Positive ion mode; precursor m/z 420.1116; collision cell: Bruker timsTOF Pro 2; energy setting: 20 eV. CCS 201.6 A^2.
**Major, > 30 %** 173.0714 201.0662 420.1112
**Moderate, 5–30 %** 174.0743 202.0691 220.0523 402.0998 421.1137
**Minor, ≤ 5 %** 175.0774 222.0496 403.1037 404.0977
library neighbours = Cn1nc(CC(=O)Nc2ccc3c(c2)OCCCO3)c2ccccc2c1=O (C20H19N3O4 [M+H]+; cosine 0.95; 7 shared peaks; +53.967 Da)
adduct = [M+H]+
candidate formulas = C23H18ClN3O3 (+1.6 ppm), C24H13N5O3 (+5.9 ppm), C13H21F3N3O7P (-6.2 ppm), C21H17F4N3S (-8.6 ppm); 206 CHNOPSFCl formulas within 10 ppm
formula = C23H18ClN3O3
smiles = Cn1nc(CC(=O)Nc2ccc(Oc3ccccc3Cl)cc2)c2ccccc2c1=O
